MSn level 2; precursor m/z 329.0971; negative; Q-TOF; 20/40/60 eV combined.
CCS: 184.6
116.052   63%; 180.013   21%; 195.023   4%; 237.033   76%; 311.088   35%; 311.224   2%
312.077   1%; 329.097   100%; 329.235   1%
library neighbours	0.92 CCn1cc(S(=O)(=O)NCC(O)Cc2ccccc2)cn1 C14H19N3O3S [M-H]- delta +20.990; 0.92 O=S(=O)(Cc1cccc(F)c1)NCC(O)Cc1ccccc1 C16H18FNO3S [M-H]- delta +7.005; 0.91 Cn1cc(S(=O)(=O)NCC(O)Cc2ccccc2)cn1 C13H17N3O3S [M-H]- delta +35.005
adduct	[M-H]-
candidate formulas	C17H18N2O3S (+1.7 ppm), C11H21Cl2FN4O2 (+5.5 ppm), C13H24ClFO4S (-7.3 ppm), C13H14N8OS (+9.8 ppm); 74 CHNOPSFCl formulas within 10 ppm
formula	C17H18N2O3S
fragments	311.088 C17H15N2O2S-, 237.033 C10H9N2O3S-, 195.023 C8H7N2O2S-, 180.013 C8H6NO2S-, 116.052 C8H6N-
groups	alcohol; nitrile; sulfonamide; benzene ring
smiles	N#Cc1cccc(CS(=O)(=O)NCC(O)Cc2ccccc2)c1
